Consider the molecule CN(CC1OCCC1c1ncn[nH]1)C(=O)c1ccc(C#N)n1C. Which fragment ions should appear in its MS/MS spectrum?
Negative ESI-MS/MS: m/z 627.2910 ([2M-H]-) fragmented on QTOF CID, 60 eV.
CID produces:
S > 30 %:
105.046 [C6H5N2-]
M 5–30 %:
120.057 [C6H6N3-]	162.067 [C8H8N3O-]
CCS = 244.5
